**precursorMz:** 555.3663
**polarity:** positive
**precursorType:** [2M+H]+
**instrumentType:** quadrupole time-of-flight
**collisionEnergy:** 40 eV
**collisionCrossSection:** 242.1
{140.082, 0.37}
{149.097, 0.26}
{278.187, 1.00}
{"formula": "C15H23N3O2", "fragments": "278.187 C15H24N3O2+; 149.097 C10H13O+; 140.082 C6H10N3O+", "smiles": "Cc1noc(C2CN(C(=O)CCC3CCCCC3)C2)n1"}
